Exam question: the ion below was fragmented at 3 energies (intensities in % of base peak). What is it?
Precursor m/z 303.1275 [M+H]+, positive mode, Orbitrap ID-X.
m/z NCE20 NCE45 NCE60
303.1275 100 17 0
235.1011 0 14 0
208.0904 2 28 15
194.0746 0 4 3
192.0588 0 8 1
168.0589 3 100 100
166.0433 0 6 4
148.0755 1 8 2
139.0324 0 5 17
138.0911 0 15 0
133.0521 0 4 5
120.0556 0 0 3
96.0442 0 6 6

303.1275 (C15H19N4OS+) rules the low-energy spectrum, and 168.0589 (C7H10N3S+) rules the high-energy one.
Question: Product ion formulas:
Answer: 208.0904 C10H14N3S+, 168.0589 C7H10N3S+, 139.0324 C6H7N2S+, 138.0911 C8H12NO+
Question: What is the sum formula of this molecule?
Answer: C15H18N4OS
Question: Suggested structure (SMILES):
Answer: CSc1nc(C)cc(N2CC(COc3cccnc3)C2)n1
